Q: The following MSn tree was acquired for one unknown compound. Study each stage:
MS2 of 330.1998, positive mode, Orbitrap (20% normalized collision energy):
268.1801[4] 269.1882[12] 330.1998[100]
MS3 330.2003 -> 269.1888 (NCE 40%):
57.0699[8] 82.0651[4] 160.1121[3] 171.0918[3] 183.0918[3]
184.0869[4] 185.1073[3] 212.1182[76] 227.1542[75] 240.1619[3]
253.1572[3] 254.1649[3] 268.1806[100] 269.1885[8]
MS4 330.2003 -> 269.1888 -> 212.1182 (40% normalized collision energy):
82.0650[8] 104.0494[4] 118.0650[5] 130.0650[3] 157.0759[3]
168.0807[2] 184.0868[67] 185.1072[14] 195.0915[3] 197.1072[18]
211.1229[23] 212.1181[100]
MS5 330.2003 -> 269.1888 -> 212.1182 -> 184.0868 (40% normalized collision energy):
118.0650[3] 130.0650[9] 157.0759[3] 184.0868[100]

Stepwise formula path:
C19H28N3S+ -(C2H5S)-> C17H23N3+ -(C4H9)-> C13H14N3+ -(C2H4)-> C11H10N3+
Give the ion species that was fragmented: [M+H]+. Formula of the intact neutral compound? C19H27N3S. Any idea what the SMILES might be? CCSC1=NC2(CCNCC2)N=C1c1ccc(C(C)(C)C)cc1.
